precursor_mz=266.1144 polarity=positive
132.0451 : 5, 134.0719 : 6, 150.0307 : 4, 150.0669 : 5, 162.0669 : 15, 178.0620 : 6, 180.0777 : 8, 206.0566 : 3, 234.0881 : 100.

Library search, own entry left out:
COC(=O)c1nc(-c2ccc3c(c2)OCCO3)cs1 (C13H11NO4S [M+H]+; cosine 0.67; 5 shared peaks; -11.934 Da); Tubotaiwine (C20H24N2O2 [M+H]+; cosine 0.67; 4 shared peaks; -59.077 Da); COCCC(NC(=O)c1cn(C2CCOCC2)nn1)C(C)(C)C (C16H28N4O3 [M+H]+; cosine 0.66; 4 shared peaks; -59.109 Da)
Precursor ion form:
[M+H]+
neutral_monoisotopic_mass:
265.1063
Candidate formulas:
C12H21ClFNS (+1.5 ppm), C12H15N3O4 (+3.3 ppm), C10H12FN7O (-6.1 ppm), C9H19N3O4S (-9.4 ppm), C12H18ClF2NO (+9.9 ppm); 17 CHNOPSFCl formulas within 10 ppm
Deduce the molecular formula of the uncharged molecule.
C12H15N3O4
For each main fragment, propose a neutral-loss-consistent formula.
234.0881 C11H12N3O3+, 180.0777 C8H10N3O2+, 162.0669 C8H8N3O+
Proposed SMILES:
C#CCOCCC(=O)Nc1cc(C(=O)OC)nn1C
Instrument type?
Bruker timsTOF Pro 2
CE:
20 eV
CCS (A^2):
160.5
